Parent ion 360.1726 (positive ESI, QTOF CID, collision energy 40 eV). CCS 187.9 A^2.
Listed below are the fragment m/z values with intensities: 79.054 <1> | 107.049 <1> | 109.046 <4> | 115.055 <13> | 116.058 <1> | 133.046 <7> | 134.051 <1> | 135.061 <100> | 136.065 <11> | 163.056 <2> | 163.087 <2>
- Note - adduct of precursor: [M+H]+
- Predicted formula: C19H22FN3O3
- Connectivity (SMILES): Cc1noc(C2CC(O)C(CNC(=O)C3(c4ccccc4F)CC3)C2)n1
